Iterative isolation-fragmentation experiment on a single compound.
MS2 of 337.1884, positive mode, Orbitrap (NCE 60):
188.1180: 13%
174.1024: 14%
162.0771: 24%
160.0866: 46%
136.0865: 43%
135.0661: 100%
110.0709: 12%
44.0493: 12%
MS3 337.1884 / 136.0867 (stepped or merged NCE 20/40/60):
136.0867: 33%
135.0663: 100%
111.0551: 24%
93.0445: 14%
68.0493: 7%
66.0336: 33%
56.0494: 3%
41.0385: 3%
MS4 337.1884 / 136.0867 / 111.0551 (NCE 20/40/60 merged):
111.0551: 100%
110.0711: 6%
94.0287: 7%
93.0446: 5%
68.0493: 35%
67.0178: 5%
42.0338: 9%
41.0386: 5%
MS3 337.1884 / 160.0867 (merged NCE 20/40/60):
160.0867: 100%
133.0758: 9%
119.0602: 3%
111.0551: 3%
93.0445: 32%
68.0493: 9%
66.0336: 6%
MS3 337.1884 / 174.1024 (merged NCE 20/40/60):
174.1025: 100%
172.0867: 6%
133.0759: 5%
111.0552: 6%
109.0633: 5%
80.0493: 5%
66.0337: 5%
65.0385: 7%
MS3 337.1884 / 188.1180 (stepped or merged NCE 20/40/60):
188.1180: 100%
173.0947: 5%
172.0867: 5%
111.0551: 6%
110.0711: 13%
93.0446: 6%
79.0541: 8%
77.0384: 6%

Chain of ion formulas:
C17H21N8+, minus C10H11N5 gives C7H10N3+
C17H21N8+, minus C8H11N5 gives C9H10N3+
C17H21N8+, minus C7H9N5 gives C10H12N3+
C17H21N8+, minus C6H7N5 gives C11H14N3+
ADDUCT: [M+H]+
FORMULA: C17H20N8
SMILES: c1cc(C)nc(N2CC3CN(c4cc(C)nc5ncnn45)CC3C2)n1
